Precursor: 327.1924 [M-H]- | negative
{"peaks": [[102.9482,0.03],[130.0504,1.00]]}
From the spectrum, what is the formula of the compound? C16H28N2O5. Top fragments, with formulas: 130.0504 C5H8NO3-. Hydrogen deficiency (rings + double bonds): 4. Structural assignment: CCCCOC1CC(NC(=O)N2CCOC(C(=O)O)C2)C1(C)C. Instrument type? Orbitrap ID-X. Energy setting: 60% (normalized).
